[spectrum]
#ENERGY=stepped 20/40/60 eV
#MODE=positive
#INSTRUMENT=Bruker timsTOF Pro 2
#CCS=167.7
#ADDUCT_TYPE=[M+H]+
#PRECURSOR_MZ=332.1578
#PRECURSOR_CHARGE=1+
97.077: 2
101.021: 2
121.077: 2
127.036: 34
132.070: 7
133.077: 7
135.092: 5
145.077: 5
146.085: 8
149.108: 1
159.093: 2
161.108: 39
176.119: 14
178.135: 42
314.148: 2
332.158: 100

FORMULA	C18H19F2N3O
PRECURSOR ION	C18H20F2N3O+
GROUPS	amide; benzene ring; piperidine; pyrimidine; aryl fluoride
SMILES	Cc1ccnc(C2CCN(C(=O)Cc3ccc(F)c(F)c3)CC2)n1
NAME	2-(3,4-difluorophenyl)-1-[4-(4-methylpyrimidin-2-yl)piperidin-1-yl]ethan-1-one
